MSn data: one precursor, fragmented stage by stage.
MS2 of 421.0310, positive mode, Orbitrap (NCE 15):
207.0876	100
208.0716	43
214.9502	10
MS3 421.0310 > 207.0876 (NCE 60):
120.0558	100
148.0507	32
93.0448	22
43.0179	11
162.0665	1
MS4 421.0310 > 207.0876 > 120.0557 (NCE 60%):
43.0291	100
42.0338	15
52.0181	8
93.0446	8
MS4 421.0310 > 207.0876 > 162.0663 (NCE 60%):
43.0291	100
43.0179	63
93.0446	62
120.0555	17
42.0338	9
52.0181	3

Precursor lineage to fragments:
C17H15BrFN4O3+ -(C8H4BrFO)-> C9H11N4O2+ -(C3H5NO2)-> C6H6N3+
C17H15BrFN4O3+ -(C8H4BrFO)-> C9H11N4O2+ -(CH3NO)-> C8H8N3O+
Which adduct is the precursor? [M+H]+. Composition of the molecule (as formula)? C17H14BrFN4O3. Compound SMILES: Cc1oc(-c2cnn(C)c2)nc1C(=O)NC1COc2cc(F)c(Br)cc21.
